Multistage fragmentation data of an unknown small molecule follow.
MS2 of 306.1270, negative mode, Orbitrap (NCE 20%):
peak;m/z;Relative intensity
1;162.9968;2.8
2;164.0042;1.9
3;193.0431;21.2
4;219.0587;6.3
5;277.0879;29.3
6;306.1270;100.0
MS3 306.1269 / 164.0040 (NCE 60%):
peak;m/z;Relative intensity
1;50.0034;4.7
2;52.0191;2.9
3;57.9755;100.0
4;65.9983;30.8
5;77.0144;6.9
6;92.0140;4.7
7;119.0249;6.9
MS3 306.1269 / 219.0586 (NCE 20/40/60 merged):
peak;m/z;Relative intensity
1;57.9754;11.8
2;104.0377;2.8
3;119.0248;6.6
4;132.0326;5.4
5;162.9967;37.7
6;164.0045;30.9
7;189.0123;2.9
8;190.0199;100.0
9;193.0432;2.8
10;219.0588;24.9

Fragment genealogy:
C15H20N3O2S-, minus C8H16NO gives C7H4N2OS-
C15H20N3O2S-, minus C4H9NO gives C11H11N2OS-
1. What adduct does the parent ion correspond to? [M-H]-
2. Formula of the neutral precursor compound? C15H21N3O2S
3. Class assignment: Organoheterocyclic compounds > Benzimidazoles
4. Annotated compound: Fabomotizole
5. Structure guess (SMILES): CCOc1ccc2nc(SCCN3CCOCC3)[nH]c2c1
